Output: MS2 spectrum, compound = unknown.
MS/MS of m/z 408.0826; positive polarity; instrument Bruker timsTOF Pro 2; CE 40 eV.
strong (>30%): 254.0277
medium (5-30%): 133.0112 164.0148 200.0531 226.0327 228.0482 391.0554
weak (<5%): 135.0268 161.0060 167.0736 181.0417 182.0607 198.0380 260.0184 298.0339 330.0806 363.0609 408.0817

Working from [M+H]+: M = 408.0826 - 1.0073 = 407.0753 Da.
Formula: C21H14FN3O3S, +3.3 ppm, RDBE 16 (one of 207 candidates at 10 ppm).
Diagnostic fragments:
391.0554 C21H12FN2O3S+, loss of ammonia (H3N)
228.0482 C13H10NOS+, loss of C8H5FN2O2
200.0531 C12H10NS+, loss of C9H5FN2O3
164.0148 C8H3FNO2+, loss of C13H12N2OS
Fragments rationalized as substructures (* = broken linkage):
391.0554 *C(=O)c1cc(NC(=O)c2sc(-c3ccco3)nc2-c2ccccc2)ccc1F
228.0482 *c1sc(-c2ccco2)nc1-c1ccccc1
164.0148 *C(=O)Nc1ccc(F)c(C(*)=O)c1
Answer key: N-(3-carbamoyl-4-fluorophenyl)-2-(furan-2-yl)-4-phenyl-1,3-thiazole-5-carboxamide (C21H14FN3O3S); SMILES c1ccc(-c2nc(-c3ccccc3)c(C(=O)Nc3ccc(F)c(C(N)=O)c3)s2)o1
